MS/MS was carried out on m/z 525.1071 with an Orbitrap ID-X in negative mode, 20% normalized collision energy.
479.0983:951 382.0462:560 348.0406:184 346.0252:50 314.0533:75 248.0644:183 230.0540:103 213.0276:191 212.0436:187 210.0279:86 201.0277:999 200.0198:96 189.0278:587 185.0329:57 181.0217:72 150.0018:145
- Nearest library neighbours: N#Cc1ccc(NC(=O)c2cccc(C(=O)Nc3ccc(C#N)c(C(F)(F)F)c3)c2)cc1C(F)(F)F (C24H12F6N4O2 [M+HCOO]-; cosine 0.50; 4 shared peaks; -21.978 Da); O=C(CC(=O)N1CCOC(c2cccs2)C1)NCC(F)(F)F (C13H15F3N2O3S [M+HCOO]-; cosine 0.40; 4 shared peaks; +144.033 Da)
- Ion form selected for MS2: [M+HCOO]-
- Formula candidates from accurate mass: C22H23F2N2O4PS (+1.0 ppm), C21H19F3N4O4S (+2.1 ppm), C19H16N10O4S (+2.6 ppm), C28H20ClF3O2 (-3.1 ppm), C19H23ClF2N2O8 (-4.6 ppm); 220 CHNOPSFCl formulas within 5 ppm
- Identify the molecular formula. C21H19F3N4O4S
- Major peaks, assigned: 479.0983 C21H18F3N4O4S-; 212.0436 C9H5F3N3-; 150.0018 C7H4NOS-
- Annotated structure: Cc1cc(CSc2ccccc2C(=O)NCCNc2ccc(C(F)(F)F)cc2[N+](=O)[O-])on1
